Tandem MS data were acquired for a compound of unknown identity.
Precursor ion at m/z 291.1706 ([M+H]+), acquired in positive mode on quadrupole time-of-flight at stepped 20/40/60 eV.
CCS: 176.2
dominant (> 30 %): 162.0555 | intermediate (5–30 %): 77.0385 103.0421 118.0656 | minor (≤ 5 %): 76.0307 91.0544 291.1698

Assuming [M+H]+, subtracting the adduct gives 291.1706 - 1.0073 = 290.1633 Da for the neutral.
Formula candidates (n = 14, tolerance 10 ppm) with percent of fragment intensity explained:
C16H22N2O3 +1.0 ppm, 100%
C9H22N8OS -1.4 ppm, 82%
C11H23ClN6O +3.9 ppm, 73%
Selected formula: C16H22N2O3 (error +1.0 ppm, RDBE 7).
Top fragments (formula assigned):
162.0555 C9H8NO2+, loss of C7H15NO
118.0656 C8H8N+, loss of C8H15NO3
103.0421 C7H5N+, loss of C9H18NO3
91.0544 C7H7+, loss of C9H16N2O3; benzyl/tropylium
77.0385 C6H5+, loss of C10H18N2O3; phenyl
Fragment-to-structure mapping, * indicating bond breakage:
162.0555 *Cc1ccc2c(c1)oc(=O)n2C
All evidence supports C16H22N2O3 with the connectivity Cn1c(=O)oc2cc(CNCC3CCC(C)(C)O3)ccc21.
